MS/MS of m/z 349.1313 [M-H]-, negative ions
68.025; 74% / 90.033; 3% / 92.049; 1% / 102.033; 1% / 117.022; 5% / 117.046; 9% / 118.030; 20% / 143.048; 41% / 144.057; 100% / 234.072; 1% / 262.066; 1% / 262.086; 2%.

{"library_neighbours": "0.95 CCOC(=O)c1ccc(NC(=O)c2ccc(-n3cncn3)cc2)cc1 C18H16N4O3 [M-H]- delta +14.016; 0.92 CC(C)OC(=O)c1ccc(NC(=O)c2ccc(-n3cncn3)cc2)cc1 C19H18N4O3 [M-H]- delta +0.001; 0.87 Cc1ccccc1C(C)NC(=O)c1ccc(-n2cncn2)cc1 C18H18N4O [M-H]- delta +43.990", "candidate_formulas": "C19H18N4O3 (+2.0 ppm), C17H20F2N4S (+2.6 ppm), C16H25ClF2N2S (-2.6 ppm), C17H23N2O4P (-2.8 ppm), C13H26ClF3N2OS (-5.9 ppm); 74 CHNOPSFCl formulas within 10 ppm", "formula": "C19H18N4O3", "fragments": "144.057 C8H6N3-; 143.048 C10H7O-; 118.030 C7H4NO-; 90.033 C6H4N-; 68.025 C2H2N3-", "smiles": "CCCOC(=O)c1ccc(NC(=O)c2ccc(-n3cncn3)cc2)cc1", "instrument": "Bruker timsTOF Pro 2", "collision_energy": "60 eV", "ccs": "194.7"}
